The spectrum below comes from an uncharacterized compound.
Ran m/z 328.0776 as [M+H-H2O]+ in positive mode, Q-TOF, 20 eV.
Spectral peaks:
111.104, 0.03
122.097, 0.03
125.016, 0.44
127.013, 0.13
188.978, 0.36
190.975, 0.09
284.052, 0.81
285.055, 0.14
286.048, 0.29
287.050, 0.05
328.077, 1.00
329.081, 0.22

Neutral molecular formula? C15H20ClNO4S. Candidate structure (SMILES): C1CC(CCC(=O)O)CN(S(=O)(=O)c2cc(Cl)ccc2C)C1.
